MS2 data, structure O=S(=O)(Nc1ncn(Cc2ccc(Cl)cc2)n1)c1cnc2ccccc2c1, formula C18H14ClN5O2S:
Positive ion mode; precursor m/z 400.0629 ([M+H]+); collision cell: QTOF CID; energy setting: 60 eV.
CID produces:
89.039 112
99.000 50
102.047 89
125.016 999
128.050 95
129.058 867
210.078 47
